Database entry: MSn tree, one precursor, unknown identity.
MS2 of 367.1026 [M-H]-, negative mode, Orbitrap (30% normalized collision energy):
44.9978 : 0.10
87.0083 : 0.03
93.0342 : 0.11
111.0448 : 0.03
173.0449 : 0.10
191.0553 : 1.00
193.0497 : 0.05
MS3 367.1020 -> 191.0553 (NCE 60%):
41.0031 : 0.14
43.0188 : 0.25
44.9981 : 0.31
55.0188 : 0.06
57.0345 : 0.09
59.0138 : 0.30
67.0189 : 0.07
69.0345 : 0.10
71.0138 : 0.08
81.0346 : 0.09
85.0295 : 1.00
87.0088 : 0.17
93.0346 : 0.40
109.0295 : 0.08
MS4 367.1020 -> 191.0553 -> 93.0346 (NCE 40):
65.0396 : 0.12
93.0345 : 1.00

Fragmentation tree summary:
C17H19O9- -(C10H8O3)-> C7H11O6- -(CH6O5)-> C6H5O-
FORMULA: C17H20O9
NP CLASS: Shikimates and Phenylpropanoids / Phenylpropanoids (C6-C3)
SMILES: O(C(=O)C=Cc1ccc(O)c(OC)c1)C1CC(O)(C(=O)O)CC(O)C1O
REPORTED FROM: Coffea canephora, Artemisia annua, Prunus cerasus and 19 more
